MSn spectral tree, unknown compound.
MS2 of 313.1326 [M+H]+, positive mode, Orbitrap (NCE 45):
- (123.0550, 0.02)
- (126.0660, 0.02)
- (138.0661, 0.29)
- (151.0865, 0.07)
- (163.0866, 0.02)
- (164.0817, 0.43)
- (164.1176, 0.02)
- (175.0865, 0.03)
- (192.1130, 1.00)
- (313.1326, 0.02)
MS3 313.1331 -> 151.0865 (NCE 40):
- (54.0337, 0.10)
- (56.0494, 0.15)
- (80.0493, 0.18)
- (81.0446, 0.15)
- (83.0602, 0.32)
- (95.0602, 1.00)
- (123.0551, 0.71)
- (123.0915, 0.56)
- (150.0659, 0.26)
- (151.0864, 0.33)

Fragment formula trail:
C13H21N4O3S+ -(C5H10N2O2S)-> C8H11N2O+
{"formula": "C13H20N4O3S", "smiles": "Cn1ccnc(N2CCCC(NS(=O)(=O)C3CC3)C2)c1=O", "name": "N-[1-(4-methyl-3-oxo-3,4-dihydropyrazin-2-yl)piperidin-3-yl]cyclopropanesulfonamide"}
